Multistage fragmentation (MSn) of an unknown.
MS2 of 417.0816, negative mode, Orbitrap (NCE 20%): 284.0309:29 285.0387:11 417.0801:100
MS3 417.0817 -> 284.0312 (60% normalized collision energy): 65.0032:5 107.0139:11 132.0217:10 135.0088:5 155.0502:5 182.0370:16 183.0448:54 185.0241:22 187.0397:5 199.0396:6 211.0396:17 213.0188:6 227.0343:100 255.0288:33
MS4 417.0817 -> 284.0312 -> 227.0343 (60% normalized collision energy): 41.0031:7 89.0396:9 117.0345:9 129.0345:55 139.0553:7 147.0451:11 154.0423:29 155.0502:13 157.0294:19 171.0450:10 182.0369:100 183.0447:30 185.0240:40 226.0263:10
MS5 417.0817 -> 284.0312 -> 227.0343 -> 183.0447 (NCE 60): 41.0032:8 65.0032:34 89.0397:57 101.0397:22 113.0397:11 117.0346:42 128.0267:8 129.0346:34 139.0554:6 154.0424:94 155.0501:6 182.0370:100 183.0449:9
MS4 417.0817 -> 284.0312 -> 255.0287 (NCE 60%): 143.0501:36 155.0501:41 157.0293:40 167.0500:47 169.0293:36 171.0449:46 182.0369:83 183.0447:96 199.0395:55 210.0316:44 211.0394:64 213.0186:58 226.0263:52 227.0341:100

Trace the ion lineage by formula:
C20H17O10- -(C5H9O4)-> C15H8O6- -(CHO)-> C14H7O5-
{"adduct": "[M-H]-", "formula": "C20H18O10", "smiles": "O=c1c(OC2OCC(O)C(O)C2O)c(-c2ccc(O)cc2)oc2cc(O)cc(O)c12", "reported_from": "Rosa gallica, Rosa chinensis"}
